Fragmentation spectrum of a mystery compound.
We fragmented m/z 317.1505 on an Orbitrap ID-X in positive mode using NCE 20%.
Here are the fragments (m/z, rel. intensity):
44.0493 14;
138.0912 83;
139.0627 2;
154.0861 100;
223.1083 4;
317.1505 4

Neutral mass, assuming [M+H]+: 317.1505 - 1.0073 = 316.1432 Da.
Mass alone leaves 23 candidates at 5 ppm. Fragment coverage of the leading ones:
C14H21FN2O5 -0.7 ppm, 100%
C10H20N8O2S +0.7 ppm, 100%
C8H22FN6O4P +2.5 ppm, 100%
C17H20N2O4 +2.9 ppm, 100%
Parsimony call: C17H20N2O4 (+2.9 ppm, RDBE 9) beats C14H21FN2O5, which covers the fragments equally but needs more heteroatom kinds.
Assign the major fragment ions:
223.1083 C11H15N2O3+, loss of C6H6O
154.0861 C8H12NO2+, loss of C9H9NO2
138.0912 C8H12NO+, loss of C9H9NO3
44.0493 C2H6N+, loss of C15H15NO4
Explained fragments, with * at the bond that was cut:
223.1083 *CCNC(=O)Nc1ccc(OC)cc1OC
154.0861 *Nc1ccc(OC)cc1OC
138.0912 *NCCOc1ccccc1
Output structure COc1ccc(NC(=O)NCCOc2ccccc2)c(OC)c1, formula C17H20N2O4.
